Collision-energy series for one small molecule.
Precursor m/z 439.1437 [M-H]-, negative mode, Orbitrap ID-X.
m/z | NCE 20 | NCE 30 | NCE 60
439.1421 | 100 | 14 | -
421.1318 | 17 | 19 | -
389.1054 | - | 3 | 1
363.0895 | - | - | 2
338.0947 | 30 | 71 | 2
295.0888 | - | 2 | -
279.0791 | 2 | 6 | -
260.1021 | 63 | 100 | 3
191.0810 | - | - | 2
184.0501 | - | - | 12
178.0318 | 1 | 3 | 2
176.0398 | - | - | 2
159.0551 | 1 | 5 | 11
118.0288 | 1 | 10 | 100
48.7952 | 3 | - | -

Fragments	421.1318 C22H21N4O3S-
Formula	C22H24N4O4S
Smiles	COCCNC(=O)c1c(NC(=O)c2cc(-c3ccccc3O)n[nH]2)sc2c1CCCC2
